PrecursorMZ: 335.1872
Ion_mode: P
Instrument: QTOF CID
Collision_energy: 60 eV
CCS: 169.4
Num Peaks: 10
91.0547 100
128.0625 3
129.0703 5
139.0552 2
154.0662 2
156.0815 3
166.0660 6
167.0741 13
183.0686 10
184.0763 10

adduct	[M+H]+
formula	C20H22N4O
smiles	O=C(c1cccn1Cc1ccccc1)N1CCCC(n2cccn2)C1
